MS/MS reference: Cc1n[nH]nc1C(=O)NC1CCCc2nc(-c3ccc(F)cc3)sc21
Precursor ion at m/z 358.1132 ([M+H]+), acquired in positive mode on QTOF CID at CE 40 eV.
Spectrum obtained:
mass=111.027 | i=5
mass=122.041 | i=3
mass=139.002 | i=4
mass=218.044 | i=8 | id=C12H9FNS+
mass=232.059 | i=100 | id=C13H11FNS+
mass=233.067 | i=64 | id=C13H12FNS+
mass=247.035 | i=3 | id=C12H8FN2OS+
mass=247.071 | i=6 | id=C13H12FN2S+
mass=275.065 | i=73 | id=C14H12FN2OS+
mass=358.114 | i=4 | id=C17H17FN5OS+
Ion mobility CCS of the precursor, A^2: 187.8
